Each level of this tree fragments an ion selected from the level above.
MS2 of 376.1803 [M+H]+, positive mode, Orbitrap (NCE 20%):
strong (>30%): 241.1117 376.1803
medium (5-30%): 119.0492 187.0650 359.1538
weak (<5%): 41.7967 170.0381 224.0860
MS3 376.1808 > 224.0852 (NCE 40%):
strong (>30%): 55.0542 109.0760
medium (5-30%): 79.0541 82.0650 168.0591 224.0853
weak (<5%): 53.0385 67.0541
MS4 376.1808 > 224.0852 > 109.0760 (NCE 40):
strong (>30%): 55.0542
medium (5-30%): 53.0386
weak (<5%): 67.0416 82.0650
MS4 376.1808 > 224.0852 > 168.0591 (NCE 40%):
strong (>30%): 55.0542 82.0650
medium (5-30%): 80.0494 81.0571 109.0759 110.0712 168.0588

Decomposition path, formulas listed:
C18H26N5O2S+ -(C8H12N2O)-> C10H14N3OS+
1. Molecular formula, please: C18H25N5O2S
2. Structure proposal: CCn1c(SCC(N)=O)nnc1C(NC(=O)c1cccc(C)c1)C(C)C
